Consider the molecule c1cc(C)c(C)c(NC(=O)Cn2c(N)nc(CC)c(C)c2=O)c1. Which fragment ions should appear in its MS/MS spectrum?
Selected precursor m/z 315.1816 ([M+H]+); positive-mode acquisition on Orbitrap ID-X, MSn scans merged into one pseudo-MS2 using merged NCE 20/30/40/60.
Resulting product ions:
194.0923,"100"
166.0973,"70"
137.0708,"39"
67.0541,"14"
56.0494,"10"
55.0290,"9"
69.0082,"9"
315.1813,"8"
